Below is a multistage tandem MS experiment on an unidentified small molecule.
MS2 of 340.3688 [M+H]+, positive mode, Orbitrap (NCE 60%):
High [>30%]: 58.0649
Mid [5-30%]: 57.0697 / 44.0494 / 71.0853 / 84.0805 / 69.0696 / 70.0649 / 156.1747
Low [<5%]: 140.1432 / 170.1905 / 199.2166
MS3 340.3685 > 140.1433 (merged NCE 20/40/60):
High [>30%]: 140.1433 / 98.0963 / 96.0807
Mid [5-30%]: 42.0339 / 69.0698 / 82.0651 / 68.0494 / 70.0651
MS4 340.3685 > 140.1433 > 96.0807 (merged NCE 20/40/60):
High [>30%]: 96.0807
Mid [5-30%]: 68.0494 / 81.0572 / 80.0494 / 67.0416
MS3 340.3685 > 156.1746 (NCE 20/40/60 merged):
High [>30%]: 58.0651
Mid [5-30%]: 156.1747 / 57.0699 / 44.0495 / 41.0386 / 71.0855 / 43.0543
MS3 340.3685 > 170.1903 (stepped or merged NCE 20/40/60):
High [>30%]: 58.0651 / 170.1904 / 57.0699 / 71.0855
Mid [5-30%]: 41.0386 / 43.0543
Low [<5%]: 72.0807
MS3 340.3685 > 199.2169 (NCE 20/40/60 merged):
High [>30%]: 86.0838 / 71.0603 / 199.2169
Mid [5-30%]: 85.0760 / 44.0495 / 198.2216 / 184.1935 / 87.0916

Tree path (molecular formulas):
C21H46N3+ -(C12H28N2)-> C9H18N+ -(C3H8)-> C6H10N+
C21H46N3+ -(C11H24N2)-> C10H22N+
C21H46N3+ -(C10H22N2)-> C11H24N+
C21H46N3+ -(C9H19N)-> C12H27N2+
From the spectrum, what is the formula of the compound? C21H45N3. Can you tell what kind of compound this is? Organoheterocyclic compounds > Diazinanes. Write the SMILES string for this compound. CCCCC(CC)CN1CN(CC(CC)CCCC)CC(C)(N)C1. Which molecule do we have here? hexetidine.
